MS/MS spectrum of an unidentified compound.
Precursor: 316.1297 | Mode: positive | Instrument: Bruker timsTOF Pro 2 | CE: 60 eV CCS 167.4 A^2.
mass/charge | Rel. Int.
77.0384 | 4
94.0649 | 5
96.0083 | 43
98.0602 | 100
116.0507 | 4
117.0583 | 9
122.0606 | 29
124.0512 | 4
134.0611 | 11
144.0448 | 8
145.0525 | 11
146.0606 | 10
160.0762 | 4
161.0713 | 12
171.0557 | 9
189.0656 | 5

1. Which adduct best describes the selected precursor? [M+H]+
2. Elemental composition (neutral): C16H17N3O4
3. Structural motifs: amide; lactam; benzene ring
4. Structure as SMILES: Cc1cc(OC2CCN(C)C2=O)ccc1NC(=O)c1cocn1
